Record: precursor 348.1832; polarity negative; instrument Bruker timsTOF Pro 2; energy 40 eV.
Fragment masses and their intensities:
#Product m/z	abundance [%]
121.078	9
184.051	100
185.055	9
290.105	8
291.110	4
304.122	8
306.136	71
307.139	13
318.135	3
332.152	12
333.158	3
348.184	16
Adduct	[M-H]-
Precursor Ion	C20H22N5O-
Neutral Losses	C3H6 (propene) to 306.136
Formula	C20H23N5O
Groups	amide; aniline nitrogen; benzene ring; pyridine; pyrazole
Name	6-(dimethylamino)-N-[3-phenyl-1-(propan-2-yl)-1H-pyrazol-5-yl]pyridine-3-carboxamide
Smiles	CC(C)n1nc(-c2ccccc2)cc1NC(=O)c1ccc(N(C)C)nc1
